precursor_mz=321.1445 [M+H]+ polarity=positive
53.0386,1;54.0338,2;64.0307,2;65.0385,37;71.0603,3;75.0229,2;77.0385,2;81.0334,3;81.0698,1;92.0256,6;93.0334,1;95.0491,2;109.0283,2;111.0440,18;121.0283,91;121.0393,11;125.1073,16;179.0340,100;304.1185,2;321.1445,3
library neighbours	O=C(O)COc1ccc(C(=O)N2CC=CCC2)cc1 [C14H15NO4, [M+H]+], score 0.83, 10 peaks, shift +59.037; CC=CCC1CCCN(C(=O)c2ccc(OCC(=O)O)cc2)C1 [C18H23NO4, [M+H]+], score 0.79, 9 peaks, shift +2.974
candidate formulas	C16H20N2O5 (0.0 ppm), C16H26ClFOS (-1.5 ppm), C17H21FN2OS (+4.3 ppm); 24 CHNOPSFCl formulas within 5 ppm
formula	C16H20N2O5
precursor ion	C16H21N2O5+
groups	carboxylic acid; amide; benzene ring
smiles	NC(=O)C1CCCC(NC(=O)c2ccc(OCC(=O)O)cc2)C1
instrument	Orbitrap ID-X, MSn scans merged into one pseudo-MS2
collision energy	NCE 20/30/40/60 merged
